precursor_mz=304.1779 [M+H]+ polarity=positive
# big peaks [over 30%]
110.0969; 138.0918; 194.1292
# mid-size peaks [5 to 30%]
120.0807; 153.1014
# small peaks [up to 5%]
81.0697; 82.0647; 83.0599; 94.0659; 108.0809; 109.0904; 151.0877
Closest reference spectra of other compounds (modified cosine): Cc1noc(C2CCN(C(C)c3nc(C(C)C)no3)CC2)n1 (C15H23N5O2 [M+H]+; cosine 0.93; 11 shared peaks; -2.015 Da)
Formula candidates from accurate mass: C12H22FN5O3 (-0.1 ppm), C15H21N5O2 (+3.6 ppm), C12H22F5N3 (-9.1 ppm); 16 CHNOPSFCl formulas within 10 ppm
Which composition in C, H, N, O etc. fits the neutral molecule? C15H21N5O2
Mass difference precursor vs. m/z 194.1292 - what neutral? C5H6N2O
Which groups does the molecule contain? tertiary amine; piperidine
Name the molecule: 1-[1-(3-cyclopropyl-1,2,4-oxadiazol-5-yl)ethyl]-4-(3-methyl-1,2,4-oxadiazol-5-yl)piperidine
Structure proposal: Cc1noc(C2CCN(C(C)c3nc(C4CC4)no3)CC2)n1
MS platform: Bruker timsTOF Pro 2
Energy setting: 40 eV
CCS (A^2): 171.6
